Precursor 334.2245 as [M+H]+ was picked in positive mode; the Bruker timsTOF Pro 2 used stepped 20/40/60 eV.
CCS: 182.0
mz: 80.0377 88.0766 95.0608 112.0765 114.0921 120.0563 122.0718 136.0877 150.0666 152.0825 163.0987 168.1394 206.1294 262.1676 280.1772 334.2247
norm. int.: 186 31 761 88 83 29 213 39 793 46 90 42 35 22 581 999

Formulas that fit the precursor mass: C17H27N5O2 (+2.2 ppm), C12H28ClN9 (+4.8 ppm), C14H28F5N3 (-9.3 ppm); 13 CHNOPSFCl formulas within 10 ppm
MolecularFormula: C17H27N5O2
Main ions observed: 280.1772 C13H22N5O2+; 163.0987 C8H11N4+; 152.0825 C7H10N3O+; 150.0666 C7H8N3O+; 122.0718 C6H8N3+; 114.0921 C6H12NO+; 112.0765 C6H10NO+; 80.0377 C4H4N2+
Assigned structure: CN1CCOC(CN(CC2CC2)C(=O)c2cnc(N(C)C)cn2)C1
